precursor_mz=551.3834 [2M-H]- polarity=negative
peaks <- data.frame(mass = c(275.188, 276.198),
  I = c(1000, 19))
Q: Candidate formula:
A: C15H24N4O
Q: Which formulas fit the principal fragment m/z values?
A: 275.188 C15H23N4O-
Q: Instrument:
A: Bruker timsTOF Pro 2
Q: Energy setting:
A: 20 eV
Q: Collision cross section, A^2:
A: 272.6
